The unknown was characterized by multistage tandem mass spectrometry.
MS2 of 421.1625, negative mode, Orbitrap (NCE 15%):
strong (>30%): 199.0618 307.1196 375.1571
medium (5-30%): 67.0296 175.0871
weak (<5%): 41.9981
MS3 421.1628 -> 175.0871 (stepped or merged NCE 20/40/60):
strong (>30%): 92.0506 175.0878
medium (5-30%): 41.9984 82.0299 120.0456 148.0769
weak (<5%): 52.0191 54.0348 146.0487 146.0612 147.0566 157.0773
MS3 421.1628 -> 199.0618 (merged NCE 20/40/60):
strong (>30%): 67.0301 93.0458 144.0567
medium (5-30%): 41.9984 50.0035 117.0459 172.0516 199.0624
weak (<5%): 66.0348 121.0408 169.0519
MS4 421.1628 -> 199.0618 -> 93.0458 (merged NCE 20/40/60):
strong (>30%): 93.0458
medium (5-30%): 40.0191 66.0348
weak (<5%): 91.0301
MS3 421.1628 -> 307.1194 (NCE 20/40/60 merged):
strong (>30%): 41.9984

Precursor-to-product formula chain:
C21H21N6O4- -(C11H10N4O3)-> C10H11N2O-
C21H21N6O4- -(C11H14N2O3)-> C10H7N4O-
C21H21N6O4- -(C4H6N2O2)-> C17H15N4O2-
How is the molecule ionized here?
[M+HCOO]-
What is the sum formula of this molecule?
C20H20N6O2
Give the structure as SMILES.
O=C(NCc1cccnc1-n1ccnc1)Nc1cccc(C(=O)NC2CC2)c1
